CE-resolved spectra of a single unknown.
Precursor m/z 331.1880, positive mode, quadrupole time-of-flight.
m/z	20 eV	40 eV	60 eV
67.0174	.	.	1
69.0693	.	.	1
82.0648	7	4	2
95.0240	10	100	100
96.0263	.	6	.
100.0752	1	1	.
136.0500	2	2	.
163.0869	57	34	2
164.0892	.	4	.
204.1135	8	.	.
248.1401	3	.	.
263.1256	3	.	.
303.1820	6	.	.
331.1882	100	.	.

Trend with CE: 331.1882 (C16H23N6O2+) dominant early, 95.0240 (C4H3N2O+) dominant late.
Q: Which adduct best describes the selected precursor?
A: [M+H]+
Q: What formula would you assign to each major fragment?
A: 163.0869 C9H11N2O+; 95.0240 C4H3N2O+
Q: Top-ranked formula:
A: C16H22N6O2
Q: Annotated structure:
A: O=C(c1ccn(C2CCCC2)n1)N1CCC(O)(Cn2ccnn2)C1
Q: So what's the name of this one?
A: 1-(1-cyclopentyl-1H-pyrazole-3-carbonyl)-3-[(1H-1,2,3-triazol-1-yl)methyl]pyrrolidin-3-ol
